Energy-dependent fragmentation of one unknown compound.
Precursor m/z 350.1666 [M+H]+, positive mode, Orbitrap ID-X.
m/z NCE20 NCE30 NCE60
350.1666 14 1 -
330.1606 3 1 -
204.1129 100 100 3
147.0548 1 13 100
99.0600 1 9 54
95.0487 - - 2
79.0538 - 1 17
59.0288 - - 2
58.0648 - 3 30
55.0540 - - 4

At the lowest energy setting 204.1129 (C11H14N3O+) is the base peak; at the highest, 147.0548 (C8H7N2O+) is.
- Assign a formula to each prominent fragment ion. 204.1129 C11H14N3O+, 147.0548 C8H7N2O+, 99.0600 C6H8F+, 79.0538 C6H7+, 58.0648 C3H8N+
- Proposed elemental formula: C18H21F2N3O2
- Proposed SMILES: CCN(Cc1nc2ccccc2c(=O)[nH]1)C(=O)C1CCC(F)(F)CC1
